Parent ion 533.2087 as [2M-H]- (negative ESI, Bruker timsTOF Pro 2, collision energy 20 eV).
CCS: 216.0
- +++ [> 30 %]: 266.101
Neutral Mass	267.1082
Formula	C11H16F3NO3
